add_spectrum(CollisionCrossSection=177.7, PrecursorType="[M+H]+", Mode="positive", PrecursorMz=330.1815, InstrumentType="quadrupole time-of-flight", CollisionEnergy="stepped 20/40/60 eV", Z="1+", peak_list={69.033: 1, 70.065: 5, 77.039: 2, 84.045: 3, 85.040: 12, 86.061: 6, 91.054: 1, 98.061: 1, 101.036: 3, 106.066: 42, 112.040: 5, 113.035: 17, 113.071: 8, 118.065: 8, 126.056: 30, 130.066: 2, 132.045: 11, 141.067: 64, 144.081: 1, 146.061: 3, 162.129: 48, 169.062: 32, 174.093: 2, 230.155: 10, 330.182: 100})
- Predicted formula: C18H23N3O3
- Compound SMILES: c1cccc2c1CCCCCN2C(=O)CCCN1C(=O)CNC1=O
- Compound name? 3-[4-(1,2,3,4,5,6-hexahydro-1-benzazocin-1-yl)-4-oxobutyl]imidazolidine-2,4-dione
